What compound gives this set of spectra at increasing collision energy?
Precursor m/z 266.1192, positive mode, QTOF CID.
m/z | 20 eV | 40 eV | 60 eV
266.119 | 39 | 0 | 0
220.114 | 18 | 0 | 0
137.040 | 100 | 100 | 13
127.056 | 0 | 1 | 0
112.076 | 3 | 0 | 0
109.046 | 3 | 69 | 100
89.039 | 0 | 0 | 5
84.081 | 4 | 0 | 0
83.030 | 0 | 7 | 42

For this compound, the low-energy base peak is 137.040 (C8H6FO+) and the high-energy base peak is 109.046 (C7H6F+).
Adduct	[M+H]+
Fragments	220.114 C13H15FNO+; 137.040 C8H6FO+; 109.046 C7H6F+
Formula	C14H16FNO3
Smiles	Cc1ccc(C(=O)N2CCC(C)(C(=O)O)C2)cc1F
